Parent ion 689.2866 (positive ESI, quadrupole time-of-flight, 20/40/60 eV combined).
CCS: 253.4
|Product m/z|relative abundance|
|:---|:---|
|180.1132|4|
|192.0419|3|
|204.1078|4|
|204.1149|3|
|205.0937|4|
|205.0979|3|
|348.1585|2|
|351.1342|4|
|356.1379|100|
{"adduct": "[2M+Na]+", "neutral_mass": "333.1489", "formula": "C17H20FN3O3", "fragments": "356.1379 C17H20FN3NaO3+; 180.1132 C9H14N3O+", "smiles": "Cn1nc(C)c(C(C)C(=O)NC(C(=O)O)c2ccccc2F)c1C"}
